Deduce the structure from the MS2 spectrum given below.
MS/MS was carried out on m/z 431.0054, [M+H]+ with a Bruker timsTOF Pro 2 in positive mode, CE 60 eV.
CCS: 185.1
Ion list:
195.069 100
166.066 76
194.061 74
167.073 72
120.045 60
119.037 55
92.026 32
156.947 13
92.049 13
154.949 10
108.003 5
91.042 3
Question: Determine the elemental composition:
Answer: C19H15BrN2O3S
Question: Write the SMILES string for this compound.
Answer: O=C(Nc1ccccc1)c1ccccc1NS(=O)(=O)c1ccccc1Br
